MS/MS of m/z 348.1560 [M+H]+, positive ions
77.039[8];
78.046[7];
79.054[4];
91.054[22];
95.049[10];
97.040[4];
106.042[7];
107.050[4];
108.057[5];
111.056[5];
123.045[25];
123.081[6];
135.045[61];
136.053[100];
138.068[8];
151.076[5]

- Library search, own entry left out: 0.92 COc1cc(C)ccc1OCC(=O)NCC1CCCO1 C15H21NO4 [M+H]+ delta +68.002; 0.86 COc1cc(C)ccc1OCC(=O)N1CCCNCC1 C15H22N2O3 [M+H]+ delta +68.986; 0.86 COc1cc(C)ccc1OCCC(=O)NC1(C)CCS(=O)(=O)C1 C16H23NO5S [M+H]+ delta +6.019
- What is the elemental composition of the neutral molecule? C17H21N3O5
- Fragmentation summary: 135.045 C8H7O2+, 123.045 C7H7O2+, 91.054 C7H7+
- Write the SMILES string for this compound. O(C)c1cc(C)ccc1OCC(=O)NC1COCC1Oc1cn[nH]c1
- Which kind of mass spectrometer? Bruker timsTOF Pro 2
- CE: 60 eV
- CCS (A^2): 177.0
